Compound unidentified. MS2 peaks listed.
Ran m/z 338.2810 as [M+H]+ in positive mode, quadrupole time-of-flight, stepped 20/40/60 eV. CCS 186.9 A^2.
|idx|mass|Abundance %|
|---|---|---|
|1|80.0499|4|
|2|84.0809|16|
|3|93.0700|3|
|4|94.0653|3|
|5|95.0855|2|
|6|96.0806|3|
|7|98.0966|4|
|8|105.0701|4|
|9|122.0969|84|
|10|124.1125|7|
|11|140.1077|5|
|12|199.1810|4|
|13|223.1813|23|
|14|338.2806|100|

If [M+H]+ is correct, the neutral compound is 338.2810 - 1.0073 = 337.2737 Da.
Formula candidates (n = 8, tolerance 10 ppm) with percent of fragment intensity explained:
C12H35N9S +0.3 ppm, 13%
C19H35N3O2 +2.4 ppm, 100%
C12H32FN9O +6.9 ppm, 29%
C14H33F2N7 -8.4 ppm, 13%
C24H35N -9.6 ppm, 80%
Discriminating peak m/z 223.1813: C19H35N3O2 explains as C13H23N2O+; C24H35N has no candidate.
C19H35N3O2 explains the most fragment signal, so it is taken as the formula (+2.4 ppm, 4 rings plus double bonds).
Product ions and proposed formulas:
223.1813 C13H23N2O+, loss of C6H13NO
199.1810 C11H23N2O+, loss of C8H13NO
140.1077 C8H14NO+, loss of C11H22N2O
124.1125 C8H14N+, loss of C11H22N2O2
122.0969 C8H12N+, loss of C11H24N2O2
105.0701 C8H9+, loss of C11H27N3O2
98.0966 C6H12N+, loss of C13H24N2O2
84.0809 C5H10N+, loss of C14H26N2O2; tetrahydropyridinium (piperidine type)
80.0499 C5H6N+, loss of C14H30N2O2
Substructure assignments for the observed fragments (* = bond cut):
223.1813 *CC1CCCN1C(=O)CCC1CCNCC1
199.1810 *N1CCCC1CN1CC(C)OC(C)C1
140.1077 *C(=O)CCC1CCNCC1
98.0966 *CC1CCNCC1
Confirmed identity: 1-{2-[(2,6-dimethylmorpholin-4-yl)methyl]pyrrolidin-1-yl}-3-(piperidin-4-yl)propan-1-one, C19H35N3O2, C(=O)(CCC1CCNCC1)N1CCCC1CN1CC(C)OC(C)C1
